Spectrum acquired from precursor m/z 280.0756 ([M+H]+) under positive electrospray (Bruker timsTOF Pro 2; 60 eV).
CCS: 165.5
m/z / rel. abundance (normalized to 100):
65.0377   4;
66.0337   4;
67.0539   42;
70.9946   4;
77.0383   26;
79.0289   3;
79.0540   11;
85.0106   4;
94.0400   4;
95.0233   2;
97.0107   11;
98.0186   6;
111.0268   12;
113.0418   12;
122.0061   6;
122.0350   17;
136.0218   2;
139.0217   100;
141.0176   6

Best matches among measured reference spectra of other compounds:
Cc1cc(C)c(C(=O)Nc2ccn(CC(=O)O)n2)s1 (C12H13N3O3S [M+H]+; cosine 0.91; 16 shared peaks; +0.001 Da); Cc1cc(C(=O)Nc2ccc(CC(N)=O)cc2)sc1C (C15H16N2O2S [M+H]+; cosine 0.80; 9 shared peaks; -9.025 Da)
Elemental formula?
C12H13N3O3S
Composition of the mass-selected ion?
C12H14N3O3S+
Degrees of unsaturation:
8
Propose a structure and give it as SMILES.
Cc1cc(C(=O)Nc2ccn(CC(=O)O)n2)sc1C
What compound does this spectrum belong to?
2-[3-(4,5-dimethylthiophene-2-amido)-1H-pyrazol-1-yl]acetic acid
